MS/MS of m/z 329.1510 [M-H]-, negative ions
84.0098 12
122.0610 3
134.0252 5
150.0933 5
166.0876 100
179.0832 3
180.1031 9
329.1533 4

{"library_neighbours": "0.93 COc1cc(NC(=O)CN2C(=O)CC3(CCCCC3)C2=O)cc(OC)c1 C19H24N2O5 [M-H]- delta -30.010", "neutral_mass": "330.1580", "candidate_formulas": "C18H22N2O4 (+1.0 ppm), C10H26N4O6S (+2.9 ppm), C17H25F2O2P (+6.8 ppm), C16H21F3N2O2 (+8.4 ppm); 48 CHNOPSFCl formulas within 10 ppm", "formula": "C18H22N2O4", "precursor_ion": "C18H21N2O4-", "fragments": "180.1031 C10H14NO2-; 179.0832 C9H11N2O2-; 166.0876 C9H12NO2-; 150.0933 C9H12NO-; 134.0252 C7H4NO2-; 84.0098 C3H2NO2-", "groups": "amide; imide; methoxy; benzene ring", "smiles": "COc1cccc(NC(=O)CN2C(=O)CC3(CCCCC3)C2=O)c1", "instrument": "Bruker timsTOF Pro 2", "collision_energy": "40 eV", "ccs": "183.7"}
